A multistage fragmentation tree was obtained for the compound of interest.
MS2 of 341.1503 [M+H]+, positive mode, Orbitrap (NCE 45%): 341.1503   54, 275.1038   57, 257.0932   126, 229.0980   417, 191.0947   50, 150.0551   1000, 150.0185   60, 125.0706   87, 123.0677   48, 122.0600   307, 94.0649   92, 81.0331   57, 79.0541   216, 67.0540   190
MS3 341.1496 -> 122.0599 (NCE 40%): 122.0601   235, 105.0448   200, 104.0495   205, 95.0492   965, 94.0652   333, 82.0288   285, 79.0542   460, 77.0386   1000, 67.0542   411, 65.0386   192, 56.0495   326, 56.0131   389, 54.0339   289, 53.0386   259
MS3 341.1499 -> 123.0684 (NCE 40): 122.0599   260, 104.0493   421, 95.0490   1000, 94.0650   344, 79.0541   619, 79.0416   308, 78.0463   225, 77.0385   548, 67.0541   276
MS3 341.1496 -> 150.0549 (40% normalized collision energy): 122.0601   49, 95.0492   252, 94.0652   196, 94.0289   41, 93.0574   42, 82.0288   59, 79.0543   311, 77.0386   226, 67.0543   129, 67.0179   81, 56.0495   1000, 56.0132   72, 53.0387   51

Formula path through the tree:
C19H21N2O4+ -(C12H13NO3)-> C7H8NO+
C19H21N2O4+ -(C12H12NO3)-> C7H9NO+
C19H21N2O4+ -(C11H13NO2)-> C8H8NO2+
Formula: C19H20N2O4
Smiles: CCc1cc(C(=O)Nc2ccc3c(c2)OC2(CCCC2)O3)cc(=O)[nH]1
